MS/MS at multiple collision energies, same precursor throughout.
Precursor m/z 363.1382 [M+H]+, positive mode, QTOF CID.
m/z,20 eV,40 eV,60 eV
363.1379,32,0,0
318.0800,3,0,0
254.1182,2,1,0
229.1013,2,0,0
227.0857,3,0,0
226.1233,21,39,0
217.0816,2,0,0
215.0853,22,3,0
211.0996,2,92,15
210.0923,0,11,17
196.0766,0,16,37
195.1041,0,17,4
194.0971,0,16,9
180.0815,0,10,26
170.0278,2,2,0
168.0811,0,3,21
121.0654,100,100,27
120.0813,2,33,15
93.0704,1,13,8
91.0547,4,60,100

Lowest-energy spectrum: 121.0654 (C8H9O+) on top. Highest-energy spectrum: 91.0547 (C7H7+) on top.
1. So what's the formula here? C18H22N2O4S
2. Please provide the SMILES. c1(OC)ccccc1CC(=O)Nc1cc(S(=O)(=O)N(C)C)ccc1C
